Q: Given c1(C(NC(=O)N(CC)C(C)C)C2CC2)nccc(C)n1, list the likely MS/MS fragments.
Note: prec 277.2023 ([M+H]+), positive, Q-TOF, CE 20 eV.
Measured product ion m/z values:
m/e,int %,ion
72.0447,2.5,C3H6NO+
88.1123,10.7,C5H14N+
114.0918,5.6,C6H12NO+
145.0766,2.5,C9H9N2+
147.0922,100.0,C9H11N2+
190.0980,65.5,C10H12N3O+
277.2032,5.3,C15H25N4O+
